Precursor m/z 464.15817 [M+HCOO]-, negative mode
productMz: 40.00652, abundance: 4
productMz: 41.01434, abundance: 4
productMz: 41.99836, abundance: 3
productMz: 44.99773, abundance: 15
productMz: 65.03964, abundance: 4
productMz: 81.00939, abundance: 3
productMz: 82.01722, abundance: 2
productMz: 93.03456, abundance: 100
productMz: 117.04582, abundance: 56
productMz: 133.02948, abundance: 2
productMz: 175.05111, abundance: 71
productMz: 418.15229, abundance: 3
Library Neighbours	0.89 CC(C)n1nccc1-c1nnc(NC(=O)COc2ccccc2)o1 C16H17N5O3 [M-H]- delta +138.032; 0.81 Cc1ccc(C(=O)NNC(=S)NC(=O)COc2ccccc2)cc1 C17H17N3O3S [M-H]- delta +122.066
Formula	C22H21N5O4
Name	N-{[5-(PHENOXYMETHYL)-1,2,4-OXADIAZOL-3-YL]METHYL}-4-[5-(PROPAN-2-YL)-1,2,4-OXADIAZOL-3-YL]BENZAMIDE
Smiles	CC(C)c1nc(-c2ccc(C(=O)NCc3noc(COc4ccccc4)n3)cc2)no1
Instrument	Orbitrap ID-X, MSn scans merged into one pseudo-MS2
Collision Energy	NCE 15/20/40/60 merged
